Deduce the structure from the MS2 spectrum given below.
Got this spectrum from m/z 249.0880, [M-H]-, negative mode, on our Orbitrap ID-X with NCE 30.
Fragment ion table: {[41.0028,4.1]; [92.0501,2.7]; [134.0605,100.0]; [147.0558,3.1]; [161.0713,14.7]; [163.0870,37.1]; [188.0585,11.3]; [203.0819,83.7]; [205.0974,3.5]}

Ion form [M-H]-; neutral M computed as 249.0880 + 1.0073 = 250.0953.
The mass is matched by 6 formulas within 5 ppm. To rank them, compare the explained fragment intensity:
C12H14N2O4 -0.3 ppm, 100%
C10H16F2N2OS +0.5 ppm, 55%
C7H15ClN6O2 +3.1 ppm, 7%
C9H15FN2O5 -4.9 ppm, 3%
Result: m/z 203.0819 explained (C11H11N2O2-, C12H14N2O4); not explained (C10H16F2N2OS).
Preferred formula C12H14N2O4 -- -0.3 ppm, RDBE 7, strongest fragment support.
So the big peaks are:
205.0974 C11H13N2O2-, loss of carbon dioxide (CO2)
203.0819 C11H11N2O2-, loss of formic acid (or H2O + CO) (CH2O2)
188.0585 C10H8N2O2-, loss of C2H5O2
163.0870 C9H11N2O-, loss of C3H2O3
161.0713 C9H9N2O-, loss of C3H4O3
134.0605 C8H8NO-, loss of C4H5NO3
41.0028 C2HO-, loss of C10H12N2O3
Structural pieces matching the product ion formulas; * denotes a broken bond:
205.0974 *CN(C)C(=O)c1ccc(NC(C)=O)cc1
203.0819 *CN(C)C(=O)c1ccc(NC(C)=O)cc1
163.0870 *CN(C)C(=O)c1ccc(N*)cc1
161.0713 *CN(C)C(=O)c1ccc(N*)cc1
So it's CC(=O)Nc1ccc(C(=O)N(C)CC(=O)O)cc1, which fits C12H14N2O4.
